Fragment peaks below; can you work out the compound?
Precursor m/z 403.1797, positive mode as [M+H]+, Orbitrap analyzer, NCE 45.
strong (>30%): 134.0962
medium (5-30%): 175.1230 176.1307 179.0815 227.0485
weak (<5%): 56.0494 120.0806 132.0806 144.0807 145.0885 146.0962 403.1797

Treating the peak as [M+H]+ leaves a neutral of 403.1797 - 1.0073 = 402.1724 Da.
Formula: C20H26N4O3S, -0.3 ppm, RDBE 10 (one of 58 candidates at 5 ppm).
Key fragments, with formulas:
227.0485 C9H11N2O3S+, loss of C11H16N2
176.1307 C11H16N2+, loss of C9H11N2O3S
175.1230 C11H15N2+, loss of C9H12N2O3S
134.0962 C9H12N+, loss of C11H15N3O3S
Substructures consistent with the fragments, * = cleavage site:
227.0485 *S(=O)(=O)c1cc2n(c1)CCCN(C)C2=O
176.1307 *N1CCN(c2ccccc2C)CC1
175.1230 *N1CCN(c2ccccc2C)CC1
Structure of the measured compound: 2-METHYL-8-{[4-(2-METHYLPHENYL)PIPERAZIN-1-YL]SULFONYL}-1H,2H,3H,4H,5H-PYRROLO[1,2-A][1,4]DIAZEPIN-1-ONE, C20H26N4O3S, C1CN(c2ccccc2C)CCN1S(=O)(=O)c1cc2n(c1)CCCN(C)C2=O.
